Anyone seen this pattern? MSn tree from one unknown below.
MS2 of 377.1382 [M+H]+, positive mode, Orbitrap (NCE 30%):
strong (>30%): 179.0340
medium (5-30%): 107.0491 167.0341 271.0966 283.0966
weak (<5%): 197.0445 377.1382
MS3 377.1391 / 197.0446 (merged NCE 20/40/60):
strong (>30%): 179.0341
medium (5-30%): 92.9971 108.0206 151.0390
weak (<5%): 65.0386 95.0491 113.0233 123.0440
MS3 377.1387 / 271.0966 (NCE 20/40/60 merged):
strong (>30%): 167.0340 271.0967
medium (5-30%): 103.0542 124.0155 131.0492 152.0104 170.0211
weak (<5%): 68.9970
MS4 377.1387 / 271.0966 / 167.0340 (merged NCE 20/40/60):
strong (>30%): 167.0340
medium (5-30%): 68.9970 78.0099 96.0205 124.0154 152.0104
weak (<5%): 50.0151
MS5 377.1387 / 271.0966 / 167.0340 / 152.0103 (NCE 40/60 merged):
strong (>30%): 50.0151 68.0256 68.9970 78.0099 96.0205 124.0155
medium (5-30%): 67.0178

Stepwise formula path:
C23H21O5+, minus C7H6O gives C16H15O4+, minus C8H8 gives C8H7O4+, minus CH3 gives C7H4O4+
Q: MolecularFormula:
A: C23H20O5
Q: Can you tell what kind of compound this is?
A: Diarylheptanoids / Linear diarylheptanoids
Q: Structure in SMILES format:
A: COc1cc(O)c(Cc2ccccc2O)c(O)c1C(=O)C=Cc1ccccc1
